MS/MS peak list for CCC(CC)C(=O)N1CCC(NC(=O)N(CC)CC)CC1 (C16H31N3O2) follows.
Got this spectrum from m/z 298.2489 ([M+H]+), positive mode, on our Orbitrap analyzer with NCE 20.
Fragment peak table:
- ≤ 5 %: 84.0807
- 5–30 %: 71.0854,72.0443,181.1699,200.1758,298.2489
- > 30 %: 74.0963,100.0756,127.0865,225.1597
